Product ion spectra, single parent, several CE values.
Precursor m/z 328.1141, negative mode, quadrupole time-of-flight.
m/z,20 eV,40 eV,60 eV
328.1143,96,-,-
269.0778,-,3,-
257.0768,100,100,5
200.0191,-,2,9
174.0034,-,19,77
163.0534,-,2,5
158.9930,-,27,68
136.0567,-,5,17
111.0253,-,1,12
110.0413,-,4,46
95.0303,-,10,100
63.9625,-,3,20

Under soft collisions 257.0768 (C11H14FN2O2S-) leads; under hard collisions 95.0303 (C6H4F-) leads.
1. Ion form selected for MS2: [M-H]-
2. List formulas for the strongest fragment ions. 257.0768 C11H14FN2O2S-, 174.0034 C6H5FNO2S-, 158.9930 C6H4FO2S-, 95.0303 C6H4F-, 63.9625 O2S-
3. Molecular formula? C14H20FN3O3S
4. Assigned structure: NC(=O)CCN1CCC(NS(=O)(=O)c2ccc(F)cc2)CC1
5. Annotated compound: 3-[4-(4-fluorobenzenesulfonamido)piperidin-1-yl]propanamide
